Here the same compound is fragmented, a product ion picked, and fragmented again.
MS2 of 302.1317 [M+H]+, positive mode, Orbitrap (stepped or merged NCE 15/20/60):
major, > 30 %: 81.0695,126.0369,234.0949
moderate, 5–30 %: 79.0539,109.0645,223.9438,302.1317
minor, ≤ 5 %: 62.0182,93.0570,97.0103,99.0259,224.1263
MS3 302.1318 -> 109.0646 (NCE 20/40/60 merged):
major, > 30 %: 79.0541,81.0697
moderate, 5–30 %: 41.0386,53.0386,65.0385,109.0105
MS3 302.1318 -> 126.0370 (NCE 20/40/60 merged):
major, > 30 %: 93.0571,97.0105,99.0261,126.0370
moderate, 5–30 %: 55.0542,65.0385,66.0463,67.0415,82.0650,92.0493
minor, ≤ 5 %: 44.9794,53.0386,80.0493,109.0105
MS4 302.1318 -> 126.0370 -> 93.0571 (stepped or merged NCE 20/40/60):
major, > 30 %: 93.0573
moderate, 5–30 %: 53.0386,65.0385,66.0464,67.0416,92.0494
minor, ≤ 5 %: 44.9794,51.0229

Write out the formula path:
C16H20N3OS+ -(C9H11N3S)-> C7H9O+
C16H20N3OS+ -(C10H12N2O)-> C6H8NS+ -(HS)-> C6H7N+
1. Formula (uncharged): C16H19N3OS
2. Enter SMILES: O=C(NCC(c1ccsc1)n1cccn1)C1CC=CCC1
